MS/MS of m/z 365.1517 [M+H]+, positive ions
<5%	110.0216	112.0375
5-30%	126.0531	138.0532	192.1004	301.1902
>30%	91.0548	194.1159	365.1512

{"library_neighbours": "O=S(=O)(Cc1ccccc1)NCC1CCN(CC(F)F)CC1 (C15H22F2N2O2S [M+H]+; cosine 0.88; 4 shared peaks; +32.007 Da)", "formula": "C16H23F3N2O2S", "fragments": "194.1159 C9H15F3N+; 126.0531 C4H7F3N+; 91.0548 C7H7+", "diagnostic_ions": "91.0548 = benzyl/tropylium", "groups": "tertiary amine; sulfonamide; benzene ring; piperidine; trifluoromethyl", "smiles": "c1cccc(CS(=O)(=O)NC(C)C2CCN(CC(F)(F)F)CC2)c1", "instrument": "Bruker timsTOF Pro 2", "collision_energy": "20/40/60 eV combined", "ccs": "171.2"}
